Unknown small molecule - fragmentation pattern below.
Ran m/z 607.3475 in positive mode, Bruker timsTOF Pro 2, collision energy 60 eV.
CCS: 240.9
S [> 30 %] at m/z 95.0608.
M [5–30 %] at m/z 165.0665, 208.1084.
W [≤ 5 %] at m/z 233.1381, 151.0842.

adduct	[2M+H]+
formula	C15H21N5O2
smiles	CCN(Cc1cnn(C)c1)C(=O)c1nn2c(c1C)OCCC2
